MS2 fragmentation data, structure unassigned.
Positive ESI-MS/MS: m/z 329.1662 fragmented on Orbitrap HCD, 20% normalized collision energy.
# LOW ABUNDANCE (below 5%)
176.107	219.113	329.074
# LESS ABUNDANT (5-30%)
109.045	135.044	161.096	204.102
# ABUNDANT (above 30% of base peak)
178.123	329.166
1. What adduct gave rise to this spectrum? [M+H]+
2. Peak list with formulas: 204.102 C12H14NO2+; 178.123 C11H16NO+; 161.096 C11H13O+
3. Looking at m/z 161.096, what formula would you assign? C11H13O+
4. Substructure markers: 109.045 = fluorobenzyl
5. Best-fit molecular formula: C19H21FN2O2
6. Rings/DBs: 10
7. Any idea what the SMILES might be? COc1ccc(C2CCN(C(=O)NCc3ccc(F)cc3)C2)cc1
